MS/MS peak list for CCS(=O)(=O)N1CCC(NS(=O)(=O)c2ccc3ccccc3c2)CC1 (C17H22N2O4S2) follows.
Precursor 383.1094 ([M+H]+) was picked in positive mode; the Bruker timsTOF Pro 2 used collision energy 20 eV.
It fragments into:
84.0807; 94 [C5H10N+]
122.0274; 268 [C3H8NO2S+]
176.0746; 999 [C7H14NO2S+]
178.0708; 54
383.1104; 35 [C17H23N2O4S2+]
CCS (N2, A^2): 182.8
